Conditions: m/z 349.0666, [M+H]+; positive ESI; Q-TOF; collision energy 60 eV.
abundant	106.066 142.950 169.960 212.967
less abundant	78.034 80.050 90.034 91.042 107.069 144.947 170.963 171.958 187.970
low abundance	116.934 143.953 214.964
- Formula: C15H17BrN4O
- Output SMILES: c1(NC(=O)N(C)C(C)c2ccccn2)ccc(Br)c(C)n1
